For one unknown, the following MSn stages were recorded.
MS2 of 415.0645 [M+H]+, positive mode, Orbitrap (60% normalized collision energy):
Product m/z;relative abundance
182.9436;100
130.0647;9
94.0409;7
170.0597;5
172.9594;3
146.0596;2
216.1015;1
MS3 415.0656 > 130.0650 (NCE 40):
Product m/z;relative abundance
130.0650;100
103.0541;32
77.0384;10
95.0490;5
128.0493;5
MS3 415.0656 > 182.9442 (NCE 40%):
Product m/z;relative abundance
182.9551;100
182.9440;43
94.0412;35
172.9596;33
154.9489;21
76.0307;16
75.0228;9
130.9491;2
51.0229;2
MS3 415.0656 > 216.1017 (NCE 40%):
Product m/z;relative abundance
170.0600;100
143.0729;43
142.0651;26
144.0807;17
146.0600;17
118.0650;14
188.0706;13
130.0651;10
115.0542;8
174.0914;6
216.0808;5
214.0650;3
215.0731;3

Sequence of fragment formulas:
C20H20BrN2O3+ -(C11H12BrNO3)-> C9H8N+
C20H20BrN2O3+ -(C13H16N2O2)-> C7H4BrO+
C20H20BrN2O3+ -(C7H6BrNO)-> C13H14NO2+
Question: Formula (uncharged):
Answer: C20H19BrN2O3
Question: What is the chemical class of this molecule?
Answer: Benzenoids > Benzene and substituted derivatives
Question: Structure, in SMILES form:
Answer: CCOC(=O)C(Cc1c[nH]c2ccccc12)NC(=O)c1ccccc1Br
